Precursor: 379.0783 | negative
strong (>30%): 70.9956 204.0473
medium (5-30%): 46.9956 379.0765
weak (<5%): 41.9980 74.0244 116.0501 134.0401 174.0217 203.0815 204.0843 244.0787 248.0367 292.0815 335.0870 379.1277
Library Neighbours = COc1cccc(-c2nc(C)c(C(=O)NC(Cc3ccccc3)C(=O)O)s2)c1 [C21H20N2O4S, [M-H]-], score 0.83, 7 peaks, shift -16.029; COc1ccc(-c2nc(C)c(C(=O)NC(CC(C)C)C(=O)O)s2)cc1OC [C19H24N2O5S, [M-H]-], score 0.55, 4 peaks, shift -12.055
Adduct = [M-H]-
Neutral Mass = 380.0864
Candidate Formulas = C12H18ClF5N4S (-1.3 ppm), C18H21O5PS (+2.2 ppm), C17H20N2O4S2 (-2.3 ppm), C13H13F5N6S (+3.5 ppm); 87 CHNOPSFCl formulas within 5 ppm
Formula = C17H20N2O4S2
Fragments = 204.0473 C11H10NOS-, 70.9956 C3H3S-, 46.9956 CH3S-
Class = Carboxylic acids and derivatives / Amino acids, peptides, and analogues
Smiles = COc1cccc(-c2nc(C)c(C(=O)NC(CCSC)C(=O)O)s2)c1
Instrument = Orbitrap ID-X, MSn scans merged into one pseudo-MS2
Collision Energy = merged NCE 20/30/40/60
